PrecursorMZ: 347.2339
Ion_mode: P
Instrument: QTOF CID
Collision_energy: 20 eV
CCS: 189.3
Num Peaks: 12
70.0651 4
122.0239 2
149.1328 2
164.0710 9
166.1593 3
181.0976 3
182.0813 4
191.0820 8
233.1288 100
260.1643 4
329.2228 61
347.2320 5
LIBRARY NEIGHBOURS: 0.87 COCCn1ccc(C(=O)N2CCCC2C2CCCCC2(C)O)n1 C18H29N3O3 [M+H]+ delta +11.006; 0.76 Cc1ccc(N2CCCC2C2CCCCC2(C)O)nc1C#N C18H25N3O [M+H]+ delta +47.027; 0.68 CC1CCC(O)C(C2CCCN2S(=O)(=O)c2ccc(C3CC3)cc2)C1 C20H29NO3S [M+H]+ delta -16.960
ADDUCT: [M+H]+
NEUTRAL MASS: 346.2256
FORMULA: C20H30N2O3
SMILES: OC1(C)CCCCC1C1CCCN1C(=O)c1ccc(OC(C)C)cn1
